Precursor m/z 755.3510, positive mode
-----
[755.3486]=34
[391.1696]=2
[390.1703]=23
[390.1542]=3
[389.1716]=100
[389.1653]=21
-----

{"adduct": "[2M+Na]+", "neutral_mass": "366.1804", "formula": "C19H22N6O2", "instrument": "Bruker timsTOF Pro 2", "collision_energy": "20 eV", "ccs": "267.9"}
